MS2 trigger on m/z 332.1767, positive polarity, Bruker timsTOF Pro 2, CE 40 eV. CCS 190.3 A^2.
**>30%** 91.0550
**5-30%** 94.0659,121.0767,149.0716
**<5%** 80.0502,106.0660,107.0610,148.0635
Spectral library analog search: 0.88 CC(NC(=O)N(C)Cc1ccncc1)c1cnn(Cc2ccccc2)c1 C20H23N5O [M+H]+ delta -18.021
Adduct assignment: [M+H]+
MONOISOTOPIC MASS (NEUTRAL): 331.1685
Based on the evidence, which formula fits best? C21H21N3O
Can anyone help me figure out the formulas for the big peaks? 121.0767 C7H9N2+; 94.0659 C6H8N+; 91.0550 C7H7+
Annotated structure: Cn1cc(C2CC2C(=O)N(Cc2ccccc2)c2ccccc2)cn1
Proper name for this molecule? N-benzyl-2-(1-methyl-1H-pyrazol-4-yl)-N-phenylcyclopropane-1-carboxamide
